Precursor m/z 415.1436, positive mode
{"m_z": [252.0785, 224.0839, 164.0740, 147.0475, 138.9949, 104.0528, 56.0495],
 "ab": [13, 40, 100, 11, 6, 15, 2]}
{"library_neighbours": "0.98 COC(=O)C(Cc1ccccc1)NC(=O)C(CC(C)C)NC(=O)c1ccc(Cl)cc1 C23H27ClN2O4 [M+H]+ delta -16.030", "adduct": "[M+NH4]+", "formula": "C20H19N3O4S", "instrument": "Orbitrap ID-X", "collision_energy": "20% (normalized)"}
